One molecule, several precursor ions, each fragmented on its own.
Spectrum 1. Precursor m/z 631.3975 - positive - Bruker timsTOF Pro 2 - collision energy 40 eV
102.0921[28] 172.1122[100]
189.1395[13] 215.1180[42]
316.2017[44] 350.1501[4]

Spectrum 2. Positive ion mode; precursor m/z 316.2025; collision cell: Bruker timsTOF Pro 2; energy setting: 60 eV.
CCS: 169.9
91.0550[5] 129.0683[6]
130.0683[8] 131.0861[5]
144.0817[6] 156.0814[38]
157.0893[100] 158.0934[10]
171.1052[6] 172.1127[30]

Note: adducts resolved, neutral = 315.1951 from 631.3975 as [2M+H]+; 315.1952 from 316.2025 as [M+H]+.
1. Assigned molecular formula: C18H25N3O2
2. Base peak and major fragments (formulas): from the [M+H]+ precursor, 172.1127 C12H14N+, 171.1052 C12H13N+, 157.0893 C11H11N+, 156.0814 C11H10N+, 144.0817 C10H10N+
3. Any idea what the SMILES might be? Cc1ccc2c(CCNC(=O)NC3CCOCC3)cn(C)c2c1
